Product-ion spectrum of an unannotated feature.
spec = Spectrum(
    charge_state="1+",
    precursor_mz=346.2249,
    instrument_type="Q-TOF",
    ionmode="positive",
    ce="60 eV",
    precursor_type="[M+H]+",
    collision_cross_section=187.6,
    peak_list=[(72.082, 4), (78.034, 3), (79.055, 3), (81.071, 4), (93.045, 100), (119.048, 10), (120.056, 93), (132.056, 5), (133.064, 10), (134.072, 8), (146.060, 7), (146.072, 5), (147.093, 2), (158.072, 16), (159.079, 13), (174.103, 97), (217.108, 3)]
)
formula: C18H27N5O2
smiles: COCC1(CNC(=O)NC(c2nnc3ccccn23)C(C)C)CCC1
